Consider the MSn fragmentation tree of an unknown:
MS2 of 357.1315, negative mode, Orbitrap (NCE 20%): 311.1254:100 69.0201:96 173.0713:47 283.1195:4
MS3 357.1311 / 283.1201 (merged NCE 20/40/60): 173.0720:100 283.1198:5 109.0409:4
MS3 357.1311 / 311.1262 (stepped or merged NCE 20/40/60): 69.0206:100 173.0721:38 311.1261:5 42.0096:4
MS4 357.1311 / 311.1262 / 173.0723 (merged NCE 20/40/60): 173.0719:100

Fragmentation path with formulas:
C16H17N6O4-, minus CH2O2 gives C15H15N6O2-, minus C5H6N4O gives C10H9N2O-
Question: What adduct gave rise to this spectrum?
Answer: [M+HCOO]-
Question: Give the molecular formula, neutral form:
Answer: C15H16N6O2
Question: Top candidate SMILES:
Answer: Cc1cc(=O)[nH]c2cc(NC(=O)CCCn3cnnn3)ccc12
